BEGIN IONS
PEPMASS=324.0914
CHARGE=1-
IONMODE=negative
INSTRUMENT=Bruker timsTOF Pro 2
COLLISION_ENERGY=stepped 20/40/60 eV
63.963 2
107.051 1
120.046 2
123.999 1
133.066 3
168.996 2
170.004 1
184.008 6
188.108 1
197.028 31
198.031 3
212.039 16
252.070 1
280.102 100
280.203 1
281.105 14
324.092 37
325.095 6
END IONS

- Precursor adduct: [M-H]-
- Formulas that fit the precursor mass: C15H19NO5S (+0.9 ppm), C16H20FNOS2 (+5.1 ppm), C14H20N3O2PS (-8.3 ppm); 58 CHNOPSFCl formulas within 10 ppm
- Best-fit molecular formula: C15H19NO5S
- Fragment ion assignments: 280.102 C14H18NO3S-, 212.039 C9H10NO3S-, 197.028 C9H9O3S-, 184.008 C7H6NO3S-, 133.066 C9H9O-
- Compound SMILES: O=C(O)C1CCCN(S(=O)(=O)c2ccc3c(c2)CCCO3)C1
